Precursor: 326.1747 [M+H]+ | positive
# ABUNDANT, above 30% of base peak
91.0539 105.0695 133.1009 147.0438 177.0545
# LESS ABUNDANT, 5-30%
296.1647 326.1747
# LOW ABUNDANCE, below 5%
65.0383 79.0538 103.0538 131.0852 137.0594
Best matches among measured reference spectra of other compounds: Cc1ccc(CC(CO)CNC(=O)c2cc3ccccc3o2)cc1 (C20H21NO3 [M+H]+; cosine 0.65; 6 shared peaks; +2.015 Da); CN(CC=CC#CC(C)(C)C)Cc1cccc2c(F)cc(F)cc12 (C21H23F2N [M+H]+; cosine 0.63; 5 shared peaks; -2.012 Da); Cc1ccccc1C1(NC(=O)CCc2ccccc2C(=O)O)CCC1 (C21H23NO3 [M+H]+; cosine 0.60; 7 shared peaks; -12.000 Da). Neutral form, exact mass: 325.1678. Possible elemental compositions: C18H25F2NS (-0.5 ppm), C20H23NO3 (-1.1 ppm), C11H25FN5O3P (-1.5 ppm), C13H29ClN3O2P (-3.6 ppm), C15H26F3NOS (-4.0 ppm); 16 CHNOPSFCl formulas within 5 ppm. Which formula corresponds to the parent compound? C20H23NO3. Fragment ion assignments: 177.0545 C10H9O3+, 147.0438 C9H7O2+, 133.1009 C10H13+, 105.0695 C8H9+, 91.0539 C7H7+. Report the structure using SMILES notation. CCc1ccc(CCNC(=O)c2ccc(C3(O)COC3)cc2)cc1. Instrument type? Orbitrap ID-X. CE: stepped or merged NCE 20/30/60.
